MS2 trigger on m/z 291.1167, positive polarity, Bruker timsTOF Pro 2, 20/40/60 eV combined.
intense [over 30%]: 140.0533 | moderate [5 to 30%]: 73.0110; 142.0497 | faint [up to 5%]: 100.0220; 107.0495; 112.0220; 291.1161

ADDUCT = [M+H]+
NEUTRAL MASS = 290.1089
PRECURSOR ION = C15H19N2O2S+
FRAGMENTS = 140.0533 C7H10NS+; 107.0495 C7H7O+; 100.0220 C4H6NS+
FORMULA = C15H18N2O2S
RDBE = 8
GROUPS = amide, phenol, benzene ring, thiazole
SMILES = CC(C)(NC(=O)Cc1cccc(O)c1)c1ncc(C)s1
